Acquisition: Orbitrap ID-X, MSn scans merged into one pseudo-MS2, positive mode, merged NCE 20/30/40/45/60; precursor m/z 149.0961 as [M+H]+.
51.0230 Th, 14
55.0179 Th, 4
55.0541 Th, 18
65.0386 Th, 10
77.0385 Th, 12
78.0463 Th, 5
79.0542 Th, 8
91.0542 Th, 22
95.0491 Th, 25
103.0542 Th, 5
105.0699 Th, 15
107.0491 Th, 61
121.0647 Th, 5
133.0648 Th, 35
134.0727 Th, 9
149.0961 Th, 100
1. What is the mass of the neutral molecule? 148.0888
2. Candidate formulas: C10H12O (+0.1 ppm)
3. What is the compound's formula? C10H12O
4. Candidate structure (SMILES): CC(C)c1cccc(=O)cc1
5. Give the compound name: Nezukone
6. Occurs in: Etlingera elatior, Alpinia zerumbet
